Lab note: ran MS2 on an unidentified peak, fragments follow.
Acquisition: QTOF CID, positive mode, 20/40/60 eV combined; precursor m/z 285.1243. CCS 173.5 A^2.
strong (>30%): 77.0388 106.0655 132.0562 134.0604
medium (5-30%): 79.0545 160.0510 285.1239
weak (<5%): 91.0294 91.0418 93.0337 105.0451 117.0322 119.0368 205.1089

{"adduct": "[M+H]+", "precursor_ion": "C16H17N2O3+", "formula": "C16H16N2O3", "rdbe": "10", "smiles": "CC(=O)Nc1ccc(OC(=O)N(C)c2ccccc2)cc1"}
